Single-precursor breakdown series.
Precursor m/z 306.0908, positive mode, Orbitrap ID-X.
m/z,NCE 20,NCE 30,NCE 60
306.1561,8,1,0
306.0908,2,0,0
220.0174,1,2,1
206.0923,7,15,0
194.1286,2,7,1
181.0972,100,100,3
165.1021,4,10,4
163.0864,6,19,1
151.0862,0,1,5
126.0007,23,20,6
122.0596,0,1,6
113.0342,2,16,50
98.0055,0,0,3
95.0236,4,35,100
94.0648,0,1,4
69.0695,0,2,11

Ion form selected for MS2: [M+H]+
Annotated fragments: 165.1021 C9H13N2O+; 163.0864 C9H11N2O+; 126.0007 C5H4NOS+; 95.0236 C4H3N2O+; 69.0695 C5H9+
What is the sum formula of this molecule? C14H15N3O3S
Can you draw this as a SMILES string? O=C(O)c1csc(NC(=O)c2ccn(C3CCCC3)n2)c1
